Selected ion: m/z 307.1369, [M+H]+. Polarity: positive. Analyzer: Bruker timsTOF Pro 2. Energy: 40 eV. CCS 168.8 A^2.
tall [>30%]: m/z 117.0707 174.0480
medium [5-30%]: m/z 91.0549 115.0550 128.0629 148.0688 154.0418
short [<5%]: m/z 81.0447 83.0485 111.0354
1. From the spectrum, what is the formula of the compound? C15H16F2N4O
2. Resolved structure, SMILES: O=C(Nc1ccn(CC(F)F)n1)NC1Cc2ccccc2C1
3. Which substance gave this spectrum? 3-[1-(2,2-difluoroethyl)-1H-pyrazol-3-yl]-1-(2,3-dihydro-1H-inden-2-yl)urea
